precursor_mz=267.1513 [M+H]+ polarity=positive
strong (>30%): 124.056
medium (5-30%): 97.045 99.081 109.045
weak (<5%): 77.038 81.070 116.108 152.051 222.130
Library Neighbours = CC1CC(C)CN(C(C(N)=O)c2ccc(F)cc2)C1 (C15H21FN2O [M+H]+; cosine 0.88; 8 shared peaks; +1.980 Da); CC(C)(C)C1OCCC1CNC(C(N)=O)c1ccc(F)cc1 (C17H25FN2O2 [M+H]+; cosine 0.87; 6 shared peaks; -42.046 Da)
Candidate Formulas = C7H19FN8S (+1.1 ppm), C12H24FO3P (-2.6 ppm), C13H24ClFO2 (-3.2 ppm), C14H19FN2O2 (+3.6 ppm); 13 CHNOPSFCl formulas within 10 ppm
Formula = C14H19FN2O2
Fragments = 222.130 C13H17FNO+, 152.051 C8H7FNO+, 124.056 C7H7FN+, 109.045 C7H6F+, 99.081 C6H11O+, 97.045 C6H6F+
Diagnostic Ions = 109.045 = fluorobenzyl
Groups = amide; secondary amine; benzene ring; aryl fluoride
Smiles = CC(NC(C(N)=O)c1ccc(F)cc1)C1CCCO1
Instrument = Bruker timsTOF Pro 2
Collision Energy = 40 eV
Ccs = 158.9
